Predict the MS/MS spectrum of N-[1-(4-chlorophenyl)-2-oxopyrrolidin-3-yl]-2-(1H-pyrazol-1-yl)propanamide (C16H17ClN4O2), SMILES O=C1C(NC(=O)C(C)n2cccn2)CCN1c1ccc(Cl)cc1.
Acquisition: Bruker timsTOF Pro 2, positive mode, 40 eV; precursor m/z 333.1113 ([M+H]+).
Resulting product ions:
237.079;4
194.037;12
166.042;3
140.027;26
95.061;100
69.045;3
68.050;4
CCS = 177.7
